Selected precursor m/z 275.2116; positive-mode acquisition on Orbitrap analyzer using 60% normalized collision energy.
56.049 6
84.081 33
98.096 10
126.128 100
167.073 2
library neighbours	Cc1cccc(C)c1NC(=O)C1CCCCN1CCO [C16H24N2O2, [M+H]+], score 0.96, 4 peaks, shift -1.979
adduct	[M+H]+
formula	C17H26N2O
class	Carboxylic acids and derivatives / Amino acids, peptides, and analogues
name	Ropivacaine
smiles	CCCN1CCCCC1C(=O)Nc1c(C)cccc1C
